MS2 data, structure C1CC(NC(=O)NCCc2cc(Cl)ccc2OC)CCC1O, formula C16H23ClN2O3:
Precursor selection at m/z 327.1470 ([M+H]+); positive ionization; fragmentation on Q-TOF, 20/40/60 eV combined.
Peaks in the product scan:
77.039=107 [C6H5+]; 81.070=62 [C6H9+]; 91.055=49 [C7H7+]; 103.055=314 [C8H7+];
134.073=122; 154.019=271 [C8H7ClO+]; 169.042=1000 [C9H10ClO+]; 186.069=464 [C9H13ClNO+];
327.147=63 [C16H24ClN2O3+]
CCS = 179.5
